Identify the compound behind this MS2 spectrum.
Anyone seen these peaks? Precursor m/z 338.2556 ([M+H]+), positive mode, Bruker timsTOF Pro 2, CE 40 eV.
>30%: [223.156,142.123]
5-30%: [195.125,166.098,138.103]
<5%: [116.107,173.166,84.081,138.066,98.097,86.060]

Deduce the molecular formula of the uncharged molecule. C17H31N5O2. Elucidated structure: CCn1nc(C)c(NC(=O)N(C)CCN2CC(C)OC(C)C2)c1C.
